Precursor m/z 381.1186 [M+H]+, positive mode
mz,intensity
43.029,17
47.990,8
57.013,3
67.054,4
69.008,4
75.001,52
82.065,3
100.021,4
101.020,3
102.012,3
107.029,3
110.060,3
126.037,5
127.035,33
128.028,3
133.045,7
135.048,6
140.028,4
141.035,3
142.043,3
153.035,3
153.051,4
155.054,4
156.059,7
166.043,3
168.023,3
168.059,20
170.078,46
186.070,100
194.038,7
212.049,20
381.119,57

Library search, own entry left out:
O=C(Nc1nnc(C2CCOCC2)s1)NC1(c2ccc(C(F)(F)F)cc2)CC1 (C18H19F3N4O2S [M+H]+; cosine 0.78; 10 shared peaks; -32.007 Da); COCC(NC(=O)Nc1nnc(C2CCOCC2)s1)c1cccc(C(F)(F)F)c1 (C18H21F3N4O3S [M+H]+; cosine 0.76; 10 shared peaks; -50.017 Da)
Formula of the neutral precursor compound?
C17H18F2N4O2S
Note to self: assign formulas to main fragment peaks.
186.070 C7H12N3OS+, 170.078 C9H10F2N+, 127.035 C7H5F2+
Putative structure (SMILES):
c1ccc(F)c(C2CC2NC(=O)Nc2nnc(C3CCOCC3)s2)c1F
Instrument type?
Orbitrap ID-X, MSn scans merged into one pseudo-MS2
Which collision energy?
merged NCE 15/20/30/40/60
